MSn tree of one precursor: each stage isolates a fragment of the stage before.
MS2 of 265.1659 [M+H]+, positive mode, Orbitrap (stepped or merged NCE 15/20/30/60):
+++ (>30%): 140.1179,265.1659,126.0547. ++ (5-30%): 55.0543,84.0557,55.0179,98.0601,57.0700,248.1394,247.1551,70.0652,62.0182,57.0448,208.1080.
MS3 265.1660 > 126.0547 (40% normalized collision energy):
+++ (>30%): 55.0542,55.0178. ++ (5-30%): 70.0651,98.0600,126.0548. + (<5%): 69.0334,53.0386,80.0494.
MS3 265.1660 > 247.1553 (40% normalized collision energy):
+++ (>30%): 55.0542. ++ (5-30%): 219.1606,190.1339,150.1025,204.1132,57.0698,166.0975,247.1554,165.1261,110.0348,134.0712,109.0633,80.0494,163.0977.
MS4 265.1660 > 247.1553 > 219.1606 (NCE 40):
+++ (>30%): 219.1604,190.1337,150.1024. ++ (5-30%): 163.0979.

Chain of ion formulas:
C13H21N4O2+ -(C7H13N3)-> C6H8NO2+
C13H21N4O2+ -(H2O)-> C13H19N4O+ -(CO)-> C12H19N4+
Give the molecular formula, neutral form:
C13H20N4O2
Structure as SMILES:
CC(C)Cn1cc(NC(=O)C2CCNC(=O)C2)cn1
